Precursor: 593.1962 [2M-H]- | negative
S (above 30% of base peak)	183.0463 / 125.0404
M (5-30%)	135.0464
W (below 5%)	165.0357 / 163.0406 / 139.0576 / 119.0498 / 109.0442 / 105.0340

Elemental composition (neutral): C14H16FNO5. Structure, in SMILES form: Cc1ccc(F)c(OCC(=O)N2CCOCC2C(=O)O)c1. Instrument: Bruker timsTOF Pro 2. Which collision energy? 60 eV. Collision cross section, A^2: 229.6.
